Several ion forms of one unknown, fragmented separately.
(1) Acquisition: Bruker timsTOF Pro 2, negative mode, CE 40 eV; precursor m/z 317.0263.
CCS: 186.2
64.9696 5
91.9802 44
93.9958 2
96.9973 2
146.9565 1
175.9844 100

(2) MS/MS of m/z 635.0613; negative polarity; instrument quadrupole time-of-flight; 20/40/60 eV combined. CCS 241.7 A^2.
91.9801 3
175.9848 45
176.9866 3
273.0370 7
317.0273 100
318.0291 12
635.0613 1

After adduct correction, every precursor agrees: 318.0336 from 317.0263 as [M-H]-; 318.0343 from 635.0613 as [2M-H]-.
Best-fit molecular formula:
C11H14N2O5S2
Main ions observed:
from the [2M-H]- precursor, 317.0273 C11H13N2O5S2-, 273.0370 C10H13N2O3S2-, 175.9848 C5H6NO2S2-
Write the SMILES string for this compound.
CNS(=O)(=O)c1csc(C(=O)N2CCC(C(=O)O)C2)c1
